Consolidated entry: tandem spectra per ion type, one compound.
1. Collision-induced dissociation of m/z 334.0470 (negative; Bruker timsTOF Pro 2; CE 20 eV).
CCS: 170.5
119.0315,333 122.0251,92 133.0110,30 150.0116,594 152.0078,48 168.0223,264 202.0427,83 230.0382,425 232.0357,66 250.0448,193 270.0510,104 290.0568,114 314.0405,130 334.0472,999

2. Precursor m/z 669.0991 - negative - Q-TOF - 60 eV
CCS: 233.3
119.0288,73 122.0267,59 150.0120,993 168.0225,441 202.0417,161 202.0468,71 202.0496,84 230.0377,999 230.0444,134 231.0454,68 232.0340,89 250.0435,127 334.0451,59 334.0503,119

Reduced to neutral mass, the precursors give 335.0543 from 334.0470 as [M-H]-, 335.0532 from 669.0991 as [2M-H]-.
1. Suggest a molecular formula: C14H13ClF3NO3
2. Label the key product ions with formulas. from the [M-H]- precursor, 314.0405 C14H11ClF2NO3-, 230.0382 C13H9ClNO-, 168.0223 C8H7ClNO-, 150.0116 C8H5ClN-, 119.0315 C5H5F2O-
3. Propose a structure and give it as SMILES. Cc1cc(C(=O)N2CC(C(=O)O)C(C(F)(F)F)C2)ccc1Cl
